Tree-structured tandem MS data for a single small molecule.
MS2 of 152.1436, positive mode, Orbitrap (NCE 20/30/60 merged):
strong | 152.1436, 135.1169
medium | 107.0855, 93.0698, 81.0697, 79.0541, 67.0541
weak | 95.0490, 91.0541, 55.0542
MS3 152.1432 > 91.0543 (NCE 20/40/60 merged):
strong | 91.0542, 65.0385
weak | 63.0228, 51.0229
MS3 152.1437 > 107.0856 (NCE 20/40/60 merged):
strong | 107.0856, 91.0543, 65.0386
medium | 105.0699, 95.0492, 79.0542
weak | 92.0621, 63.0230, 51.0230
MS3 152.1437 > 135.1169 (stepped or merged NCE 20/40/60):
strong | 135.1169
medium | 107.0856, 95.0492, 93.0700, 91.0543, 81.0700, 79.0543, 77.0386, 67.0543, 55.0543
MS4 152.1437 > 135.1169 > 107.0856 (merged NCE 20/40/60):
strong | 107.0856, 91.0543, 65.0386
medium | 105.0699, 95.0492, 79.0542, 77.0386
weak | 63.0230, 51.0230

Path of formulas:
C10H18N+ -(C3H11N)-> C7H7+
C10H18N+ -(C2H7N)-> C8H11+
C10H18N+ -(H3N)-> C10H15+ -(C2H4)-> C8H11+
1. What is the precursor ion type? [M+H]+
2. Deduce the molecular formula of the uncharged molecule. C10H17N
3. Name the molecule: amantadine
4. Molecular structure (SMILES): NC12CC3CC(CC(C3)C1)C2
